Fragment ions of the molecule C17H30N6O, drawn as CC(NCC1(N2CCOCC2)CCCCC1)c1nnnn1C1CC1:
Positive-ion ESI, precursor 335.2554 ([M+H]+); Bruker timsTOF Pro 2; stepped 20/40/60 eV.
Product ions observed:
88.0763 210
95.0860 559
138.1281 999
177.1392 133
182.1543 399
220.1812 142
248.1874 163
335.2558 798
CCS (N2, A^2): 179.4
